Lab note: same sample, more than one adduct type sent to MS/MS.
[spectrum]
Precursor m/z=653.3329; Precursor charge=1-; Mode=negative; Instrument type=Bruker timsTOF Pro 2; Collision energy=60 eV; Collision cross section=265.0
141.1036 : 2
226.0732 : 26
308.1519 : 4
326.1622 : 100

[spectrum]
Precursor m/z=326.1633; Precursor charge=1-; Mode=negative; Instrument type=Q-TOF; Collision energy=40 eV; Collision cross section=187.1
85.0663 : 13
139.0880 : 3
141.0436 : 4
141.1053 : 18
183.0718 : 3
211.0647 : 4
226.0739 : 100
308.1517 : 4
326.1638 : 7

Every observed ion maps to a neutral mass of 327.1701 from 653.3329 as [2M-H]-; 327.1706 from 326.1633 as [M-H]-.
1. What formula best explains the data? C17H21N5O2
2. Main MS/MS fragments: from the [2M-H]- precursor, 326.1622 C17H20N5O2-; 308.1519 C17H18N5O-; 226.0732 C11H8N5O-
3. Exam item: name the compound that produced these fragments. 6-{[3-hydroxy-2-(propan-2-yl)propyl]amino}-1-phenyl-1H,4H,5H-pyrazolo[3,4-d]pyrimidin-4-one
4. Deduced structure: CC(C)C(CO)CNc1nc2c(cnn2-c2ccccc2)c(=O)[nH]1
